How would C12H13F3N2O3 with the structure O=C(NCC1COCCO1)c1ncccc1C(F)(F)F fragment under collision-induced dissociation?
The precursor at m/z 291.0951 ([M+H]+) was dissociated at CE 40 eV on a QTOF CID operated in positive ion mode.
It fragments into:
m/z (Th), Relative
146.022, 100
174.017, 30
CCS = 155.1
